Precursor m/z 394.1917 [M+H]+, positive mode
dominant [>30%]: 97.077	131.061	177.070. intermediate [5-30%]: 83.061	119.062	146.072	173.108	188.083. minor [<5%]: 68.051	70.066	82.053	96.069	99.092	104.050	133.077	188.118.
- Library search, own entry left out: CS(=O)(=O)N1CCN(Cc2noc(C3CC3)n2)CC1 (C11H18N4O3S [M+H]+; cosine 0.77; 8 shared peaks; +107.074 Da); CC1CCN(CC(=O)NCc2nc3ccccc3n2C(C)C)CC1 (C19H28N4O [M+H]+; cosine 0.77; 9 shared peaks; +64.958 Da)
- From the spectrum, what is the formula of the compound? C18H27N5O3S
- Write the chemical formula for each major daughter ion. 146.072 C8H8N3+, 131.061 C8H7N2+, 97.077 C5H9N2+
- Annotated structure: CC(C)n1c(CNC(=O)CN2CCN(S(C)(=O)=O)CC2)nc2ccccc21
- Instrument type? Bruker timsTOF Pro 2
- Which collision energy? 60 eV
- CCS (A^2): 187.6
